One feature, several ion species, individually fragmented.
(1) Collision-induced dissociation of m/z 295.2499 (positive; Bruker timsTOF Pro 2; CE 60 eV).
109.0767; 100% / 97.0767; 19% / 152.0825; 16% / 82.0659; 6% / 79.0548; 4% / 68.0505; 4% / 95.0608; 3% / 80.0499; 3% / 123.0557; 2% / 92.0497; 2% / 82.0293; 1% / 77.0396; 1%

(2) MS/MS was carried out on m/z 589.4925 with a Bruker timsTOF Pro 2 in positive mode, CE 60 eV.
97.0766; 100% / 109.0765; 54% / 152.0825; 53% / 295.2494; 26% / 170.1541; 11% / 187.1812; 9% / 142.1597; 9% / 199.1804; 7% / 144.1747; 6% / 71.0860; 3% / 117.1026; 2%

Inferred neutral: 294.2426 from 295.2499 as [M+H]+; 294.2426 from 589.4925 as [2M+H]+
Q: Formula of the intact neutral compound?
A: C16H30N4O
Q: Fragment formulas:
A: from the [M+H]+ precursor, 152.0825 C7H10N3O+, 109.0767 C6H9N2+, 97.0767 C5H9N2+, 82.0659 C5H8N+, 79.0548 C6H7+
Q: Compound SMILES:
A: CC(C)(C)CN(CC(C)C)C(=O)NCc1c(C)n[nH]c1C
